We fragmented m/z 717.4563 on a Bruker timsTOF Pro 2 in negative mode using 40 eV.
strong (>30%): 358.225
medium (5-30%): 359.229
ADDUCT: [2M-H]-
FORMULA: C19H29N5O2
FRAGMENTS: 358.225 C19H28N5O2-
